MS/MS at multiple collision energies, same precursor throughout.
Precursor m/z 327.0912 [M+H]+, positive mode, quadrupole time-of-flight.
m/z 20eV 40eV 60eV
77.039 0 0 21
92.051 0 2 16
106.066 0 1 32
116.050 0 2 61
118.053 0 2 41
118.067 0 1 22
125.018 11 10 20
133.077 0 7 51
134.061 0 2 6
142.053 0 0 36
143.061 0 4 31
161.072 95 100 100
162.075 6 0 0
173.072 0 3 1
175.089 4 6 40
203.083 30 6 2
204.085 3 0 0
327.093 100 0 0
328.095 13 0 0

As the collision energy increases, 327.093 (C16H15N4O2S+) gives way to 161.072 (C9H9N2O+) as the dominant ion.
1. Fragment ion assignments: 203.083 C11H11N2O2+; 161.072 C9H9N2O+; 143.061 C9H7N2+; 142.053 C9H6N2+; 133.077 C8H9N2+; 125.018 C5H5N2S+; 118.067 C8H8N+; 118.053 C7H6N2+
2. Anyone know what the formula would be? C16H14N4O2S
3. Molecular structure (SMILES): Cc1[nH]c(=O)c(C#N)c(C)c1CCc1nc(-c2ccsc2)no1
